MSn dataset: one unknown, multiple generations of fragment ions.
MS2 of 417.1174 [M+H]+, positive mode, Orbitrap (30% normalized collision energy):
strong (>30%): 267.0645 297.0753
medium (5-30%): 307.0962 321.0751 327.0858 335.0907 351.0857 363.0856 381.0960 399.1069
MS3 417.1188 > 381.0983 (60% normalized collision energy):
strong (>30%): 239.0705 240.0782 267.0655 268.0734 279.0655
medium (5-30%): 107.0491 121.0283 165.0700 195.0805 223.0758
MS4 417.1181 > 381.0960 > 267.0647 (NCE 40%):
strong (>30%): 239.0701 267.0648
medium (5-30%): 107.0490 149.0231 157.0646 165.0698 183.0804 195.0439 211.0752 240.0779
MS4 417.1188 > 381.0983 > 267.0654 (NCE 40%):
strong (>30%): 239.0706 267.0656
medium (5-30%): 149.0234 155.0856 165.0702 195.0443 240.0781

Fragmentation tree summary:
C21H21O9+ -(H4O2)-> C21H17O7+ -(C5H6O3)-> C16H11O4+
C21H21O9+ -(H4O2)-> C21H17O7+ -(C5H6O3)-> C16H11O4+
Q: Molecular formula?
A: C21H20O9
Q: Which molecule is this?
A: Puerarin
Q: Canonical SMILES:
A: O=c1c(-c2ccc(O)cc2)coc2c(C3OC(CO)C(O)C(O)C3O)c(O)ccc12
